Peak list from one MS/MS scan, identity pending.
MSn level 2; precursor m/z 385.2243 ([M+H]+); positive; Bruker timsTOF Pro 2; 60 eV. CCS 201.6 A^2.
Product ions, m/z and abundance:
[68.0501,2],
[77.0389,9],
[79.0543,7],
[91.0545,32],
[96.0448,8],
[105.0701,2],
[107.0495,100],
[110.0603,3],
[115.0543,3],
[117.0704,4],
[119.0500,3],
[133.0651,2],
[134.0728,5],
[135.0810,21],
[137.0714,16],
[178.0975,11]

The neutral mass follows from [M+H]+ as 385.2243 - 1.0073 = 384.2170 Da.
Accurate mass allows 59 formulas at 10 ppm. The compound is C21H28N4O3 (+2.3 ppm, 10 rings plus double bonds).
Annotated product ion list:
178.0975 C9H12N3O+, loss of C12H17NO2
137.0714 C7H9N2O+, loss of C14H20N2O2
135.0810 C9H11O+, loss of C12H18N4O2
107.0495 C7H7O+, loss of C14H22N4O2
96.0448 C5H6NO+, loss of C16H23N3O2
91.0545 C7H7+, loss of C14H22N4O3; benzyl/tropylium
77.0389 C6H5+, loss of C15H24N4O3; phenyl
Likely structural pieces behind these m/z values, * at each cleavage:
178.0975 *CN1CCc2ncnc(OC)c2C1
107.0495 *COc1ccccc1*
96.0448 *CC(=O)NC(*)CC
77.0389 *c1ccccc1*
Answer: C21H28N4O3, c1cccc(OCC)c1C(CC)NC(=O)CN1CCc2ncnc(OC)c2C1
